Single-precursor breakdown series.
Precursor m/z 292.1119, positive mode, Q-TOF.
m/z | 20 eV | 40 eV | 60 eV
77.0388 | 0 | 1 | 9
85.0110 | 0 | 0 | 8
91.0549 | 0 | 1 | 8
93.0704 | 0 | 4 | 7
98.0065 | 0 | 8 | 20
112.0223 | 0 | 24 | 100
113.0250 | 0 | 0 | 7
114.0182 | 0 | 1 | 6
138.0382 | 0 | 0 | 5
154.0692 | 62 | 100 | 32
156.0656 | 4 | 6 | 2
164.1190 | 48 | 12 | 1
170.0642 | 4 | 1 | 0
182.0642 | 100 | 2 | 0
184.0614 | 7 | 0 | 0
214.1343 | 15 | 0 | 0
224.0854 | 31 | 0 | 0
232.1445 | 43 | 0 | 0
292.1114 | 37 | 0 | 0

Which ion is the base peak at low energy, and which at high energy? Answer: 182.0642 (C9H12NOS+) and 112.0223 (C5H6NS+), respectively.
Adduct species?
[M+H]+
Which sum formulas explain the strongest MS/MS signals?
224.0854 C10H14N3OS+; 182.0642 C9H12NOS+; 154.0692 C8H12NS+; 112.0223 C5H6NS+; 98.0065 C4H4NS+
Neutral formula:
C14H17N3O2S
Write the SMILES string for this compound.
CC1CCc2c(sc(=O)n2Cc2noc(C3CC3)n2)C1
